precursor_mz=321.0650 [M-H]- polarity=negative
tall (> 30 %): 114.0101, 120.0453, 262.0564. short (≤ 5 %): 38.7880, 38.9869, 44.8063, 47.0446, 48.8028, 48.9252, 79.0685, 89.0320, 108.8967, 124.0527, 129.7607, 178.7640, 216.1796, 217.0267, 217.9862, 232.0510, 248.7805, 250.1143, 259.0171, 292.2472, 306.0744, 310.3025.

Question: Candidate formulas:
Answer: C15H15ClN2O4 (+0.8 ppm), C9H20Cl2N2O6 (+7.6 ppm), C8H9F3N8O3 (-8.4 ppm); 87 CHNOPSFCl formulas within 10 ppm
Question: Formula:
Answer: C15H15ClN2O4
Question: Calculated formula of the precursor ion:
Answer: C15H14ClN2O4-
Question: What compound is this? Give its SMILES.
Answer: COc1ccc(C(NC(=O)c2cc(Cl)cn2C)C(=O)O)cc1
Question: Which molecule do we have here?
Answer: 2-[(4-chloro-1-methyl-1H-pyrrol-2-yl)formamido]-2-(4-methoxyphenyl)acetic acid
Question: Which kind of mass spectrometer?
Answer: Bruker timsTOF Pro 2
Question: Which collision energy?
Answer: 40 eV
Question: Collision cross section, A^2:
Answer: 277.6
